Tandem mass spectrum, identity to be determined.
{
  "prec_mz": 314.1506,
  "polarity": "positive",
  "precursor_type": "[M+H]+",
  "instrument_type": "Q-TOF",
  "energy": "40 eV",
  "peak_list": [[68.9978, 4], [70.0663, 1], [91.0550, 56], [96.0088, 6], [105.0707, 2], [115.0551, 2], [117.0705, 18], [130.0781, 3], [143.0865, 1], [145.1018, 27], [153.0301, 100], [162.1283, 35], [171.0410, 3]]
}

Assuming [M+H]+, what neutral mass results? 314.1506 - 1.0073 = 313.1433 Da.
Considering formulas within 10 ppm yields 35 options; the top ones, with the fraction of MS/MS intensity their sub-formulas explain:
C14H20FN3O4 -1.5 ppm, 100%
C17H19N3O3 +2.2 ppm, 99%
C11H20N7O2P +5.5 ppm, 99%
Fragment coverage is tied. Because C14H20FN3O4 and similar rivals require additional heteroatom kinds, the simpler C17H19N3O3 is chosen (+2.2 ppm; RDBE 10).
The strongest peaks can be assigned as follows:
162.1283 C11H16N+, loss of C6H4N2O3
153.0301 C6H5N2O3+, loss of C11H15N
145.1018 C11H13+, loss of C6H7N3O3
130.0781 C10H10+, loss of C7H10N3O3
117.0705 C9H9+, loss of C8H11N3O3
96.0088 C4H2NO2+, loss of C13H18N2O
91.0550 C7H7+, loss of C10H13N3O3; benzyl/tropylium
Substructure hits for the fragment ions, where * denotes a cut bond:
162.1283 *N1CCCC1Cc1ccccc1
153.0301 *C(=O)c1c[nH]c(=O)n(C)c1=O
145.1018 *CCCC(*)Cc1ccccc1
130.0781 *CCC(*)Cc1ccccc1
Output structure Cn1c(=O)[nH]cc(C(=O)N2CCCC2Cc2ccccc2)c1=O, formula C17H19N3O3.
